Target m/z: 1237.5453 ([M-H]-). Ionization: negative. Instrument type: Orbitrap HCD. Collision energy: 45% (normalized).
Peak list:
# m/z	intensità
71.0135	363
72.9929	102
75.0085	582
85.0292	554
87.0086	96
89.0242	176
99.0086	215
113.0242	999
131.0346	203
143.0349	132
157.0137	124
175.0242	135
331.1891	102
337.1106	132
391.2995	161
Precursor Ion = C57H89O29-
Diagnostic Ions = 175.0242 = glucuronate minus water, 113.0242 = hexuronic-acid or hexose ring fragment
Formula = C57H90O29
Class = Prenol lipids / Terpene glycosides
Groups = carboxylic acid, ester, alcohol, glycoside
Smiles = CC1OC(OC2C(OC(=O)C34CCC(C)(C)CC3C3=CCC5C6(C)CC(O)C(OC7OC(C(=O)O)C(O)C(O)C7O)C(C)(CO)C6C(O)CC5(C)C3(C)CC4O)OC(CO)C2O)C(O)C(O)C1OC1OCC(O)C(OC2OCC(O)(CO)C2O)C1O
